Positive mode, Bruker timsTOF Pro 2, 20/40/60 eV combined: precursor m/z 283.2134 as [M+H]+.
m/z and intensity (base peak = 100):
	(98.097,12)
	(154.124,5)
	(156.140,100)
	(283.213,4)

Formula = C14H26N4O2
Fragments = 156.140 C9H18NO+; 154.124 C9H16NO+; 98.097 C6H12N+
Smiles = Cc1nc(CN(C)CC2CCN(CC(C)O)CC2)no1
